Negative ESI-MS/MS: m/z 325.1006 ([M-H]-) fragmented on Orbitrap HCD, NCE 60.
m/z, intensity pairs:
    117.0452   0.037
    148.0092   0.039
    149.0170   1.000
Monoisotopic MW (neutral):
326.1089
What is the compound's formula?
C18H18N2O2S
Elemental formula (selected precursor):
C18H17N2O2S-
What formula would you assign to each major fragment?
149.0170 C7H5N2S-; 148.0092 C7H4N2S-; 117.0452 C7H5N2-
Rings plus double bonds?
11
SMILES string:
O=C(O)CCn1c(SCCc2ccccc2)nc2ccccc21
